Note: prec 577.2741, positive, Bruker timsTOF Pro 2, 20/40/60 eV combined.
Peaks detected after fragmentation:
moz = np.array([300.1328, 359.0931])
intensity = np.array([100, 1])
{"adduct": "[2M+Na]+", "formula": "C14H19N3O3", "fragments": "300.1328 C14H19N3NaO3+", "rdbe": "7"}
